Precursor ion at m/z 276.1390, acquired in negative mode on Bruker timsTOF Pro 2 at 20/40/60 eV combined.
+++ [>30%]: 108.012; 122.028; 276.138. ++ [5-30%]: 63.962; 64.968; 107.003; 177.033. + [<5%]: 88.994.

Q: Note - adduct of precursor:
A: [M-H]-
Q: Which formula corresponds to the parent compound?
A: C11H23N3O3S
Q: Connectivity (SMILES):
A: CCNS(=O)(=O)CCNC(=O)N(C)CC1CCC1
Q: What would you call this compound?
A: 1-(cyclobutylmethyl)-3-[2-(ethylsulfamoyl)ethyl]-1-methylurea
